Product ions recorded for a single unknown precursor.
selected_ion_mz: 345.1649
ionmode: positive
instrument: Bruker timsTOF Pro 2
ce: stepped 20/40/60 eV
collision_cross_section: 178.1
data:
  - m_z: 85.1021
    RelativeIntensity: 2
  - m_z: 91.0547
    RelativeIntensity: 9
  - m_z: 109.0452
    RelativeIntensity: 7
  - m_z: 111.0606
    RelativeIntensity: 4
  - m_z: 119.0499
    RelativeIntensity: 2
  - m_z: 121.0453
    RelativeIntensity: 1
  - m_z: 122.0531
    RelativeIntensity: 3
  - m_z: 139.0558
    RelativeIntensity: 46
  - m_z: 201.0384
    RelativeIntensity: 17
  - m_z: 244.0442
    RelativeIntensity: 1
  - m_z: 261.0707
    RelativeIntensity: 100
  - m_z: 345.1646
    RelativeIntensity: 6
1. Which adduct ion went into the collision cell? [M+H]+
2. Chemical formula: C16H25FN2O3S
3. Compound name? 1-[1-(3-fluoro-4-methanesulfonylphenyl)ethyl]-3-(3-methylpentan-3-yl)urea
4. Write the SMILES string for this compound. CCC(C)(CC)NC(=O)NC(C)c1ccc(S(C)(=O)=O)c(F)c1
